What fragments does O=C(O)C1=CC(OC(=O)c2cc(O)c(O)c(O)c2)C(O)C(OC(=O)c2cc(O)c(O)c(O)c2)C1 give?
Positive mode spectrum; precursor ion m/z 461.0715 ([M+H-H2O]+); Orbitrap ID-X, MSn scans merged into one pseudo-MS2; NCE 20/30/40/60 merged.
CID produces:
#m/e	I(rel)	Annotation
50.0152	3	C4H2+
51.0230	43	C4H3+
79.0178	51	C5H3O+
97.0284	5	C5H5O2+
107.0127	9	C6H3O2+
125.0233	7	C6H5O3+
143.0339	11	C6H7O4+
153.0183	100	C7H5O4+
